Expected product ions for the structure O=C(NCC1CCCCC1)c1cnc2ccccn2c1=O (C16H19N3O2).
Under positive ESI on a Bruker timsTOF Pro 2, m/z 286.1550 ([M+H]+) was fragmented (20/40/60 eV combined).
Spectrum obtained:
```text
78.035, 288;
105.045, 200;
172.051, 33;
173.035, 999;
286.156, 167
```
